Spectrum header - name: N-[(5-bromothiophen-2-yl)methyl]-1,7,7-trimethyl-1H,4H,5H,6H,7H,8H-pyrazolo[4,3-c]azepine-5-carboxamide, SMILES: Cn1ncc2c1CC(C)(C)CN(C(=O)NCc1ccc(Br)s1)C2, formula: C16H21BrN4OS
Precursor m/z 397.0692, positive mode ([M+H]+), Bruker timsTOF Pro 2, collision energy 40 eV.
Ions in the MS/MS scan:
| M/Z | rel_int |
| ---: | ---: |
| 109.076 | 999 |
| 180.151 | 374 |
| 137.108 | 201 |
| 174.920 | 172 |
| 180.142 | 164 |
| 151.124 | 163 |
| 163.121 | 140 |
CCS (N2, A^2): 181.7
